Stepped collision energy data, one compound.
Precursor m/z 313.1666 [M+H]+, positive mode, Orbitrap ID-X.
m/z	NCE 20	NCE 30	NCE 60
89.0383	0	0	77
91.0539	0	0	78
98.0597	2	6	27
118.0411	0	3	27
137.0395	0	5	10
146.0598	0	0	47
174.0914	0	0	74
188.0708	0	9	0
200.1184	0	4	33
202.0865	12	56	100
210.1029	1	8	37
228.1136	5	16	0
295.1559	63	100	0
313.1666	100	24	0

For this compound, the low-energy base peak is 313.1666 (C17H21N4O2+) and the high-energy base peak is 202.0865 (C12H12NO2+).
Assigned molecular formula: C17H20N4O2. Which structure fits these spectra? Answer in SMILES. Cc1[nH]nc(NC(=O)c2ccc(CN3CCCC3=O)cc2)c1C.
